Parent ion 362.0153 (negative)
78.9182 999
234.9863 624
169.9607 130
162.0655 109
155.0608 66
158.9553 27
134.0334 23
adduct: [M-H]-
formula: C15H14BrN3O3
fragments: 234.9863 C10H8BrN2-; 162.0655 C8H8N3O-; 155.0608 C10H7N2-; 78.9182 Br-
diagnostic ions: 78.9182 = bromide
smiles: Cc1c(C(=O)NC2(C(=O)O)CC2)cnn1-c1cccc(Br)c1
instrument: Bruker timsTOF Pro 2
collision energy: 40 eV
ccs: 193.9
